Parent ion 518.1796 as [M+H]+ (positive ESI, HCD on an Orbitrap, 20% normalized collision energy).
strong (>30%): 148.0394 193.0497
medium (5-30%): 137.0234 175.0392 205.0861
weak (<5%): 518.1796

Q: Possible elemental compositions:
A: C29H26F2N3O2P (-1.4 ppm), C29H27NO8 (-2.6 ppm), C15H29FN7O10P (+5.0 ppm); 195 CHNOPSFCl formulas within 5 ppm
Q: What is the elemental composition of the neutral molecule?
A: C29H27NO8
Q: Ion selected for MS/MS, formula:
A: C29H28NO8+
Q: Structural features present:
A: carboxylic acid, ketone, phenol, benzene ring
Q: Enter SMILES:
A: O=C(O)CCc1cc(C(=O)c2ccc(OC3CCCC3)cc2O)ccc1OCc1ccc2c(=O)[nH]oc2c1
